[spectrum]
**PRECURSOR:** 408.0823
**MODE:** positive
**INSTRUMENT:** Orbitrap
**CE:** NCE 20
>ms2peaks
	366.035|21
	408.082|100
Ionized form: [M+H]+. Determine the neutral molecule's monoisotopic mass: 407.0757. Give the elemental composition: C17H19BrFN5O. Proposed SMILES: Cc1nc(-c2cn(CCO)c(-c3ccc(Br)cc3F)n2)n(C(C)C)n1.
